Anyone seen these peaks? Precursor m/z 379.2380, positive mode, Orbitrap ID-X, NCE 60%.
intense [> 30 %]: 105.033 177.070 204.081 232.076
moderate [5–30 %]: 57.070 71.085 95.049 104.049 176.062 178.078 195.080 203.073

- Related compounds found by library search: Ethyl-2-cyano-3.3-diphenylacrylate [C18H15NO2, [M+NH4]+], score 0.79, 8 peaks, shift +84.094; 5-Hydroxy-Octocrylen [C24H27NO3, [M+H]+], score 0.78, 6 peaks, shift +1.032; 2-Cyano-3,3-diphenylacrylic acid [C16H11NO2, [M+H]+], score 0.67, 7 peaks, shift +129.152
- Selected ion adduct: [M+NH4]+
- Candidate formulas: C24H27NO2 (0.0 ppm), C11H26F3N7O3 (-2.1 ppm), C19H27F4NO (+3.6 ppm), C13H29F2N3O6 (+4.8 ppm); 17 CHNOPSFCl formulas within 5 ppm
- Predicted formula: C24H27NO2
- Write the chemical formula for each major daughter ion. 232.076 C16H10NO+; 204.081 C15H10N+; 203.073 C15H9N+; 195.080 C14H11O+; 177.070 C14H9+; 176.062 C14H8+; 71.085 C5H11+; 57.070 C4H9+
- Product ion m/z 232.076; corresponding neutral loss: C8H21NO
- Report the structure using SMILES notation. CCCCC(CC)COC(=O)C(C#N)=C(c1ccccc1)c1ccccc1
- What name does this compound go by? Octocrylene
